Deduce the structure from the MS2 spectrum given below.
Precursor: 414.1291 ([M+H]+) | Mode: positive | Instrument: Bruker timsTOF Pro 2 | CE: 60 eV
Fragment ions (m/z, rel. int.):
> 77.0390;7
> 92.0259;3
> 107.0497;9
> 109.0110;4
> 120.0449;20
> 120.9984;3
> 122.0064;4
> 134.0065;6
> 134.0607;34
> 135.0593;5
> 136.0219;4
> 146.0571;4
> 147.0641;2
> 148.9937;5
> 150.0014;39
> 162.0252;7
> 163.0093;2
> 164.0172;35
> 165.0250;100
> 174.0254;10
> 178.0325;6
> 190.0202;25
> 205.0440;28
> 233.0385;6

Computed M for [M+H]+: 414.1291 - 1.0073 = 413.1218
Mass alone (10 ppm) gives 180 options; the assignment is C21H20FN3O3S, error +2.1 ppm, RDBE 13.
Fragment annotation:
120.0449 C7H6NO+, loss of C14H15FN2O2S
107.0497 C7H7O+, loss of C14H14FN3O2S
77.0390 C6H5+, loss of C15H16FN3O3S; phenyl
Annotation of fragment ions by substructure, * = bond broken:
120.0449 *Nc1ccc(OC)cc1
107.0497 *c1ccc(OC)cc1
We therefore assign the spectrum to COc1ccc(Nc2nc(C(=O)N3CCOC(c4ccccc4F)C3)cs2)cc1, a compound of formula C21H20FN3O3S.
